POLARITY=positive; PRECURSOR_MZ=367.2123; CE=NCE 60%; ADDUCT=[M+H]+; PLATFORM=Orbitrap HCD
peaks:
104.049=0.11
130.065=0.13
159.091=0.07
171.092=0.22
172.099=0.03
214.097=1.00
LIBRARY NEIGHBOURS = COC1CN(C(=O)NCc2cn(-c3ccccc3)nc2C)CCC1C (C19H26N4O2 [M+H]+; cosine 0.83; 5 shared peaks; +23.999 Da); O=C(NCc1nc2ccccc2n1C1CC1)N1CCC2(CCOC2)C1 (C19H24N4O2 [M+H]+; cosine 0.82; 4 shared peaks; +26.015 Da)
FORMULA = C21H26N4O2
RDBE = 11
GROUPS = methoxy, urea, benzene ring, pyrrolidine, imidazole
SMILES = COC1C2CC3CN(C(=O)NCc4cnc(C)n4-c4ccccc4)C1C3C2
